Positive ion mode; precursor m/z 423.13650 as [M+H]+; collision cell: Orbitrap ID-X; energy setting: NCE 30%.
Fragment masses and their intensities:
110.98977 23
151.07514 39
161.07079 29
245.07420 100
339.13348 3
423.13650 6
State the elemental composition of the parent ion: C23H23N2O4S+. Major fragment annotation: 245.07420 C13H13N2OS+; 161.07079 C9H9N2O+; 151.07514 C9H11O2+. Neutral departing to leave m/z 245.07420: C10H10O3. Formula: C23H22N2O4S. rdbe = 14. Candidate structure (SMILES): COc1ccc(CC(=O)Nc2ccc3c(c2)N(C(=O)c2cccs2)CC3)cc1OC.
